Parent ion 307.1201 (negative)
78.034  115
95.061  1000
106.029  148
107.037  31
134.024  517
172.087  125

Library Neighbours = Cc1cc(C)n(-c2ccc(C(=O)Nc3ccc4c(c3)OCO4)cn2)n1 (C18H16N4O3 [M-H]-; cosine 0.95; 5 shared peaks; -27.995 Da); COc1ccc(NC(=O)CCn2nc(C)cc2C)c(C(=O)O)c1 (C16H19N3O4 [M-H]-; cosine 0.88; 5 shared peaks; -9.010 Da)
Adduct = [M-H]-
Candidate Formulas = C17H16N4O2 (+0.2 ppm), C10H16N10S (-2.1 ppm), C14H20ClF3N2 (+2.2 ppm), C11H22Cl2N6 (-3.0 ppm); 18 CHNOPSFCl formulas within 5 ppm
Formula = C17H16N4O2
Precursor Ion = C17H15N4O2-
Groups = amide; phenol; benzene ring; pyridine; pyrazole
Name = 6-(3,5-DIMETHYL-1H-PYRAZOL-1-YL)-N-(4-HYDROXYPHENYL)PYRIDINE-3-CARBOXAMIDE
Smiles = O=C(Nc1ccc(O)cc1)c1ccc(-n2nc(C)cc2C)nc1
Instrument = Orbitrap ID-X
Collision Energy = NCE 60%
